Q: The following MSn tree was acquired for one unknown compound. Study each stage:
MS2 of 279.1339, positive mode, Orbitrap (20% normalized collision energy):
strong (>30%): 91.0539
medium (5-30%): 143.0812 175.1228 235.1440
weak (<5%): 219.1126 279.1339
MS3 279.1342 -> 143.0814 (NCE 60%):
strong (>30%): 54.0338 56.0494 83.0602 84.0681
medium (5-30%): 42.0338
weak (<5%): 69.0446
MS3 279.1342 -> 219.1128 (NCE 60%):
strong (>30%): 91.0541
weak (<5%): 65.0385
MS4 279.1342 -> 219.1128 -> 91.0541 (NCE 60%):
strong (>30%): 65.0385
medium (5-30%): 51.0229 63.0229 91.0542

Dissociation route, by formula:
C14H19N2O4+ -(C8H8O2)-> C6H11N2O2+
C14H19N2O4+ -(C2H4O2)-> C12H15N2O2+ -(C5H8N2O2)-> C7H7+
{"adduct": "[M+H]+", "formula": "C14H18N2O4", "smiles": "COC(=O)C1CNCCN1C(=O)OCc1ccccc1"}
